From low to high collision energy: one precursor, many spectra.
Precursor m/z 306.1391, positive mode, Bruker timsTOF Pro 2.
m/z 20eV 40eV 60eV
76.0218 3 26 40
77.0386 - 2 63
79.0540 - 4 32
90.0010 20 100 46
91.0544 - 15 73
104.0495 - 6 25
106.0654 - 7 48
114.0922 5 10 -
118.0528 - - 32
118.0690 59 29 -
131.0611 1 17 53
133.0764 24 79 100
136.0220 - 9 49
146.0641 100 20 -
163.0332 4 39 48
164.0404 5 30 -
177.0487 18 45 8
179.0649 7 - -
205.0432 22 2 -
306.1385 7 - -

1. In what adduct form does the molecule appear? [M+H]+
2. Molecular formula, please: C14H19N5OS
3. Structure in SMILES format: N(C(=O)CSc1nnnn1-c1ccc(C)cc1)C(C)CC
